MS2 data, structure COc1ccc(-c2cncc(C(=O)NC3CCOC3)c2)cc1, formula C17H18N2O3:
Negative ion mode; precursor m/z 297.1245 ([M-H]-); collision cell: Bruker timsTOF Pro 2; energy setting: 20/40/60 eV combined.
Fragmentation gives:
141.0343 13
142.0427 20
168.0461 9 C11H6NO-
169.0534 39 C11H7NO-
184.0771 67 C12H10NO-
267.1148 4 C16H15N2O2-
297.1250 100 C17H17N2O3-
